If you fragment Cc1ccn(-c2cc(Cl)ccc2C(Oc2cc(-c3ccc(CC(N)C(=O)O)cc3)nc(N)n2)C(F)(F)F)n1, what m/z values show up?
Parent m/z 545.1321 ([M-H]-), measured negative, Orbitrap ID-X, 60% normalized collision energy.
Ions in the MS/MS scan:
MODERATE, 5-30%: 68.9952 [CF3-], 72.0085 [C2H2NO2-], 168.0446, 185.0581, 225.0698, 227.0927
INTENSE, >30%: 81.0452 [C4H5N2-], 157.0524, 170.0602, 199.0741, 210.0662, 212.0819 [C12H10N3O-]
